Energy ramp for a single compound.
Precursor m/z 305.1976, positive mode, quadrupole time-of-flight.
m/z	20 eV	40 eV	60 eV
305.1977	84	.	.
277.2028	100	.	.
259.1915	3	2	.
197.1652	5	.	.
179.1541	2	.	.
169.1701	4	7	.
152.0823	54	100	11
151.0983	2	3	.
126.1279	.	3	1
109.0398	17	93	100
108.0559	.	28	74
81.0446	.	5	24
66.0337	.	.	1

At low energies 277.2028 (C15H25N4O+) dominates the spectrum; 109.0398 (C5H5N2O+) does so at high energies.
ADDUCT: [M+H]+
FRAGMENTS: 277.2028 C15H25N4O+; 152.0823 C7H10N3O+; 109.0398 C5H5N2O+; 108.0559 C5H6N3+; 81.0446 C4H5N2+
FORMULA: C16H24N4O2
NAME: 3-(cyclohexylmethyl)-4-(2-methyl-1H-imidazole-4-carbonyl)piperazin-2-one
SMILES: Cc1nc(C(=O)N2CCNC(=O)C2CC2CCCCC2)c[nH]1
